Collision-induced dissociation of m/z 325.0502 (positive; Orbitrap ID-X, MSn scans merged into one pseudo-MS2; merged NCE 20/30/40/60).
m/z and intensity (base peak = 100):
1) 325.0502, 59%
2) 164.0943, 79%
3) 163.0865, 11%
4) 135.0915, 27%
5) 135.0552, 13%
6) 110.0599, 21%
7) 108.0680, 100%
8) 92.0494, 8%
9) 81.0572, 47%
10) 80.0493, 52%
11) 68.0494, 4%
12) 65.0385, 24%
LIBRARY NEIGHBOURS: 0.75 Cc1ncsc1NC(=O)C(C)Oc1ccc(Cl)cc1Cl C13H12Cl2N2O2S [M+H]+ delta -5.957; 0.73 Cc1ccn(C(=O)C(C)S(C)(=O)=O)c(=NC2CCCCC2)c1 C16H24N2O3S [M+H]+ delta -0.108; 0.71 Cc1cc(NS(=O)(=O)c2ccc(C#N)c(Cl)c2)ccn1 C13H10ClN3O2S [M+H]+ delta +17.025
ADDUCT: [M+H]+
FORMULA: C15H14Cl2N2O2
FRAGMENTS: 164.0943 C9H12N2O+, 108.0680 C6H8N2+, 80.0493 C5H6N+
GROUPS: amide; benzene ring; pyridine; aryl chloride
SMILES: Cc1ccnc(NC(=O)C(C)Oc2ccc(Cl)cc2Cl)c1
NAME: 2-(2,4-dichlorophenoxy)-N-(4-methylpyridin-2-yl)propanamide
